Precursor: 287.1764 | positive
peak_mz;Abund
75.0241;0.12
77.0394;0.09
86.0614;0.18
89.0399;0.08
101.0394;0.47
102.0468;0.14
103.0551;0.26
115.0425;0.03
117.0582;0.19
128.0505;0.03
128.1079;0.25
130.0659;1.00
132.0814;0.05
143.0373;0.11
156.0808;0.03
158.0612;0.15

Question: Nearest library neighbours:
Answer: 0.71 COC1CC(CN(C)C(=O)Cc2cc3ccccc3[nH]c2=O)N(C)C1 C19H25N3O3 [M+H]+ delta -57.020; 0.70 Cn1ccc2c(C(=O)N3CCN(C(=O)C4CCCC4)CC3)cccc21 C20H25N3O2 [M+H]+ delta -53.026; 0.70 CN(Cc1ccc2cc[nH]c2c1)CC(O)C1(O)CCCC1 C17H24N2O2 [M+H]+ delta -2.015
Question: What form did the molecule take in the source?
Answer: [M+H]+
Question: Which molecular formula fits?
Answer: C17H22N2O2
Question: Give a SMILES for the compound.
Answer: C#Cc1cccc(N(C)C(=O)CCCC(=O)NCCC)c1
Question: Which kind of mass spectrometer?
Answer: Bruker timsTOF Pro 2
Question: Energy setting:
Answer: 60 eV
Question: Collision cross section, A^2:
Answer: 175.2
